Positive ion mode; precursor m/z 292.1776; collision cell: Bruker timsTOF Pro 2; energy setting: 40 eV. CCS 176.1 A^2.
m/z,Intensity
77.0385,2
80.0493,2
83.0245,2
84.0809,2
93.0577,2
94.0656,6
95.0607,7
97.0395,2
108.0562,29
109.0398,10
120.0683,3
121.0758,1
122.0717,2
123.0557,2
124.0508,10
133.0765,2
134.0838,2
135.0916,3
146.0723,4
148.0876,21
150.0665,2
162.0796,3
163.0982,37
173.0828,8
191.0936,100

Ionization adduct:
[M+H]+
Candidate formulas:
C11H22FN5O3 (-1.2 ppm), C14H21N5O2 (+2.7 ppm), C13H26ClN3O2 (-3.5 ppm), C9H19F2N9 (-9.7 ppm); 10 CHNOPSFCl formulas within 10 ppm
Composition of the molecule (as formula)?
C14H21N5O2
Loss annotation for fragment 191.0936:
C5H11NO
Write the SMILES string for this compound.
CCC(O)CN1CC(C)(c2nnc(-c3cn(C)cn3)o2)C1
